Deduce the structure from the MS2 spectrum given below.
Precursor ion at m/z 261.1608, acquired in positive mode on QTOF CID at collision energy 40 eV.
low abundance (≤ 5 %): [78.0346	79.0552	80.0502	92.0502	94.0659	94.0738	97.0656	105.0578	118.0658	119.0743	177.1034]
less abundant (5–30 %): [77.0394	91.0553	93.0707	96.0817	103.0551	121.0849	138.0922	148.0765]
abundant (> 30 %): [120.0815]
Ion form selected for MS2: [M+H]+
Exact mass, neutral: 260.1525
Write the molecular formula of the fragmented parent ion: C15H21N2O2+
Assigned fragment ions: 120.0815 C8H10N+, 91.0553 C7H7+, 77.0394 C6H5+
Fragment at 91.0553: C7H7+
The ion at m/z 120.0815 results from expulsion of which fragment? C7H11NO2
Chemical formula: C15H20N2O2
Unsaturation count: 7
Which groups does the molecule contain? amide; pyridine
Putative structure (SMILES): CC(C)c1ccc(C(=O)N2CCC23CCOC3)nc1
